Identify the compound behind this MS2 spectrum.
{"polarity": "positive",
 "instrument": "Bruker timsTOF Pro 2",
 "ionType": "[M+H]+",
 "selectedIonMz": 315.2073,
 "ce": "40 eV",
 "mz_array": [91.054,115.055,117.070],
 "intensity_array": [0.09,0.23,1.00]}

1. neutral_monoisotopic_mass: 314.1994
2. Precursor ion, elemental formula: C19H27N2O2+
3. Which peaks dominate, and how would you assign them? 117.070 C9H9+; 115.055 C9H7+; 91.054 C7H7+
4. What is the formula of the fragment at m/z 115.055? C9H7+
5. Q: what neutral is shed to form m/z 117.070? C10H18N2O2
6. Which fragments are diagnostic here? 91.054 = benzyl/tropylium
7. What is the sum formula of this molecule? C19H26N2O2
8. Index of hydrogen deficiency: 8
9. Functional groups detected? amide, alcohol, tertiary amine, benzene ring, piperidine, pyrrolidine
10. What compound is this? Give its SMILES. C1CCN(C(=O)C2(O)CCCN(CC=Cc3ccccc3)C2)C1
11. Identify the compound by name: 1-(3-phenylprop-2-en-1-yl)-3-(pyrrolidine-1-carbonyl)piperidin-3-ol
